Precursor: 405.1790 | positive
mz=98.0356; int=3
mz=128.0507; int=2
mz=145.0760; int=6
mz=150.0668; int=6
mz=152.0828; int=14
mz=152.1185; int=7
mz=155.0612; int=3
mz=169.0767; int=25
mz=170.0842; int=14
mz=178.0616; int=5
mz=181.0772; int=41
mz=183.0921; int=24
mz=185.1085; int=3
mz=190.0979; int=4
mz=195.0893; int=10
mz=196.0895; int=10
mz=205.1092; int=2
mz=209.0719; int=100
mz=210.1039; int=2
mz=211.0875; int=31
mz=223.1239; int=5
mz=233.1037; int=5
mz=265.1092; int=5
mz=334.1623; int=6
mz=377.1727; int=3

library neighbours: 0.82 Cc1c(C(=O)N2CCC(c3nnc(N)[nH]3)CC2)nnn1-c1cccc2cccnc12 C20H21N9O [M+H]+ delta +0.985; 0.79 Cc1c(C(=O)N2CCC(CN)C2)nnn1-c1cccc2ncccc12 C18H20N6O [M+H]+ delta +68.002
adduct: [M+H]+
neutral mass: 404.1709
candidate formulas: C13H26F2N4O8 (-0.4 ppm), C20H20N8O2 (+2.0 ppm), C10H27ClFN10O2P (-2.8 ppm), C18H30FN2O3PS (+4.6 ppm), C17H21F5N6 (-7.6 ppm); 129 CHNOPSFCl formulas within 10 ppm
formula: C20H20N8O2
smiles: n1nn(-c2cccc3cccnc23)c(C)c1C(=O)N1CCCC(c2nc(=O)[nH][nH]2)C1
instrument: Bruker timsTOF Pro 2
collision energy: 40 eV
ccs: 186.6
